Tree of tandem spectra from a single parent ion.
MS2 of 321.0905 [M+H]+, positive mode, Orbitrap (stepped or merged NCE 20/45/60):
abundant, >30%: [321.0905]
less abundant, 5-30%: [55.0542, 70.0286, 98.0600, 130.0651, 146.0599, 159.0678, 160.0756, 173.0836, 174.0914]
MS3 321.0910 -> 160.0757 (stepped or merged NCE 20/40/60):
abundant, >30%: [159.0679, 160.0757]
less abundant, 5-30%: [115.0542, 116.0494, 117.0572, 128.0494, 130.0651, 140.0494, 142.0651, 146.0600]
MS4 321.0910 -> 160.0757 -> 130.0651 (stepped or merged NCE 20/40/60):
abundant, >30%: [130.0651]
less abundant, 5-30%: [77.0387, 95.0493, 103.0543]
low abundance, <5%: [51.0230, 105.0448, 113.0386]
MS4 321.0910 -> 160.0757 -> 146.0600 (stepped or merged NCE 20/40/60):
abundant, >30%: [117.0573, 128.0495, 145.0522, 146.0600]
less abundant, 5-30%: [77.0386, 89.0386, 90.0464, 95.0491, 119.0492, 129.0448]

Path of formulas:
C15H17N2O4S+ -(C5H7NO3S)-> C10H10NO+ -(CH2O)-> C9H8N+
C15H17N2O4S+ -(C5H7NO3S)-> C10H10NO+ -(CH2)-> C9H8NO+
{"formula": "C15H16N2O4S", "smiles": "COc1cc(C(=O)N2CCS(=O)(=O)CC2)c2ccccc2n1"}
